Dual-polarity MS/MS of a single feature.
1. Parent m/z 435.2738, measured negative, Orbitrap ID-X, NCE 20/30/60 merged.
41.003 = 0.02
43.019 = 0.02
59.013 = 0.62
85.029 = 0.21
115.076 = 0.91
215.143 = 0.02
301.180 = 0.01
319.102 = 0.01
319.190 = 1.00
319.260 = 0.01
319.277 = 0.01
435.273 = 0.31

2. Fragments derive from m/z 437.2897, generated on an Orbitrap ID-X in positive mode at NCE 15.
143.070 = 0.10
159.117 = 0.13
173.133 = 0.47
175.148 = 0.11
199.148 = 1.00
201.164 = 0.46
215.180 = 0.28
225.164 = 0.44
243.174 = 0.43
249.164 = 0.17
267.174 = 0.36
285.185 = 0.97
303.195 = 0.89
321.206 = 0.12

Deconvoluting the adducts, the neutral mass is 436.2811 from 435.2738 as [M-H]-; 436.2824 from 437.2897 as [M+H]+.
1. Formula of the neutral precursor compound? C25H40O6
2. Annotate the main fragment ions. from the [M-H]- precursor, 319.190 C19H27O4-; 115.076 C6H11O2-; 85.029 C4H5O2-; 59.013 C2H3O2-
3. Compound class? Medium-chain hydroxy acids and derivatives
4. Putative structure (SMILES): CCC(C)(C)C(=O)OC1CC(C)C=C2C=CC(C)C(CCC(O)CC(O)CC(=O)O)C21
5. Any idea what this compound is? Simvastatin acid
